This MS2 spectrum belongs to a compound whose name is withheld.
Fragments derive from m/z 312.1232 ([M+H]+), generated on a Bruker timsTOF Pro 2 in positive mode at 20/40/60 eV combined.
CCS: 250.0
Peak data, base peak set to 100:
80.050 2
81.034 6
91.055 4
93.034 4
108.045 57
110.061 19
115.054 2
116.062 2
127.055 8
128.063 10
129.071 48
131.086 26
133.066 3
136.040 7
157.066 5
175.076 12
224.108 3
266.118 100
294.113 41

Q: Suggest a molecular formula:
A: C18H17NO4
Q: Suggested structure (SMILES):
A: O=C(CC1(C(=O)O)Cc2ccccc2C1)Nc1ccc(O)cc1
